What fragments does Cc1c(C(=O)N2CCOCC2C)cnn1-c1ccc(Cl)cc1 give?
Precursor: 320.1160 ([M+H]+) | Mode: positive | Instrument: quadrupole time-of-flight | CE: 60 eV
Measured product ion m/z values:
111.000, 0.91 <C6H4Cl+>; 129.056, 0.45; 150.011, 0.51; 152.026, 0.70; 155.061, 1.00 <C10H7N2+>; 156.068, 0.83 <C10H8N2+>; 184.063, 0.57; 219.032, 0.71 <C11H8ClN2O+>
CCS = 178.0
